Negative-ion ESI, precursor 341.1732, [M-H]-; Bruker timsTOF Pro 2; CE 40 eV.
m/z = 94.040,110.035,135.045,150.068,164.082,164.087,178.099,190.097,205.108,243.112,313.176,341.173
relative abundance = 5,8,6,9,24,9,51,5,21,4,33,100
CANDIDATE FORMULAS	C17H22N6O2 (+0.2 ppm), C19H25F3O2 (-0.6 ppm), C14H28F2N2O3S (+4.7 ppm); 42 CHNOPSFCl formulas within 10 ppm
FORMULA	C17H22N6O2
SMILES	CN(C)c1nc(O)cc(C2CCN(c3nccn(C4CC4)c3=O)C2)n1
NAME	1-cyclopropyl-3-{3-[2-(dimethylamino)-6-hydroxypyrimidin-4-yl]pyrrolidin-1-yl}-1,2-dihydropyrazin-2-one
